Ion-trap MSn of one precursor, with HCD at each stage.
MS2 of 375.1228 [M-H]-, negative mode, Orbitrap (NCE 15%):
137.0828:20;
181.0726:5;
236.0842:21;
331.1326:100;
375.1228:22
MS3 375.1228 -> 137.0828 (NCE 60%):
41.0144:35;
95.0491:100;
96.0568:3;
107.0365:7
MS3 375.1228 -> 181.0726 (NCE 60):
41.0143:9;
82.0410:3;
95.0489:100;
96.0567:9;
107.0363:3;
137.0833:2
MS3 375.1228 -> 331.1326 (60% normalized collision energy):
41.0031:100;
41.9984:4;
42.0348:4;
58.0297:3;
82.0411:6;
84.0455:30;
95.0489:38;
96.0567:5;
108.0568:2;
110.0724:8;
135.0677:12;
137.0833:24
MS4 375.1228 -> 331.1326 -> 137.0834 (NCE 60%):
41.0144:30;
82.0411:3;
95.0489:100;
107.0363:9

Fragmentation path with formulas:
C18H20ClN4O3- -(C12H11ClO3)-> C6H9N4-
C18H20ClN4O3- -(C11H11ClO)-> C7H9N4O2-
C18H20ClN4O3- -(CO2)-> C17H20ClN4O- -(C11H11ClO)-> C6H9N4-
1. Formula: C18H21ClN4O3
2. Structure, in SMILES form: n12c(C)nnc1CN(C(=O)CC(C)Cc1ccc(Cl)cc1)C(C(=O)O)C2
